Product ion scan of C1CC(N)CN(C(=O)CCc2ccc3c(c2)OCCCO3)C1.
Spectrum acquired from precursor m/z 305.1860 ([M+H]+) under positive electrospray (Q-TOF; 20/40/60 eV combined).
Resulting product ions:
big peaks [over 30%]:
84.0810, 163.0763, 288.1599, 305.1864
mid-size peaks [5 to 30%]:
135.0445
small peaks [up to 5%]:
101.1076, 123.0447
